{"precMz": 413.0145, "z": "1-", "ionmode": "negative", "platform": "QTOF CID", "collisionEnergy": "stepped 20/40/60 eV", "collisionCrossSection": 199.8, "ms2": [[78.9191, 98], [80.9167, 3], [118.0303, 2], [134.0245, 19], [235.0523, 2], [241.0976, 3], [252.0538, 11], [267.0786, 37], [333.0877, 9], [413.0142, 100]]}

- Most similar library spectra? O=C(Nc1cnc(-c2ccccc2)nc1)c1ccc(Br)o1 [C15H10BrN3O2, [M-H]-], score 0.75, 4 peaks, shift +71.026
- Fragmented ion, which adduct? [M-H]-
- what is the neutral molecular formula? C19H15BrN2O4
- Assign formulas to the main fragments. 333.0877 C19H13N2O4-; 267.0786 C15H11N2O3-; 252.0538 C14H8N2O3-; 241.0976 C14H13N2O2-; 134.0245 C7H4NO2-; 78.9191 Br-
- Can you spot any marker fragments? 78.9191 = bromide
- Calc. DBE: 13
- Functional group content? amide, methoxy, benzene ring, furan, aryl bromide
- 2D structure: COc1ccccc1NC(=O)c1ccc(NC(=O)c2ccc(Br)o2)cc1
- Known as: 5-bromo-N-{4-[(2-methoxyphenyl)carbamoyl]phenyl}furan-2-carboxamide
